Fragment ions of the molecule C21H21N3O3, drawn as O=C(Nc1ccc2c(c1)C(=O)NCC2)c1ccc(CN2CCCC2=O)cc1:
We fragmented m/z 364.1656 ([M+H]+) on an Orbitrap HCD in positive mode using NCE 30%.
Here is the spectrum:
m/z 279.113 (1.00) [C17H15N2O2+], 119.049 (0.85) [C8H7O+], 236.107 (0.09) [C16H14NO+], 202.086 (0.07) [C12H12NO2+], 364.165 (0.06) [C21H22N3O3+], 187.050 (0.05) [C10H7N2O2+], 159.055 (0.04) [C9H7N2O+], 98.060 (0.03) [C5H8NO+], 118.041 (0.02) [C8H6O+].
